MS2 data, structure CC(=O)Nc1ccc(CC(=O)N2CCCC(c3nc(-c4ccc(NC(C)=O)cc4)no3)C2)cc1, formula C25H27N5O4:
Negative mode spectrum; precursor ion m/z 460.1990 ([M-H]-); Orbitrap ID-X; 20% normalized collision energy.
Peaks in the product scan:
**s (>30%)** 174.0668 [C9H8N3O-]
**m (5-30%)** 132.0562 [C7H6N3-], 169.0978, 284.1404, 285.1346 [C15H17N4O2-], 418.1887 [C23H24N5O3-], 460.2001
**w (<5%)** 290.0931, 376.1786 [C21H22N5O2-]
